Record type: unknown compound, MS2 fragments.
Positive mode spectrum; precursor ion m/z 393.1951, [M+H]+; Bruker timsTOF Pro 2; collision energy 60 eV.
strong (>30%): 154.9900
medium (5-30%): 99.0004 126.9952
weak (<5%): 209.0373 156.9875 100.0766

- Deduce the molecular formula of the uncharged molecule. C21H29ClN2O3
- Write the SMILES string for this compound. O=C(c1ccc(OC2CCC2)cc1Cl)N1CCCC(CN2CCOCC2)C1
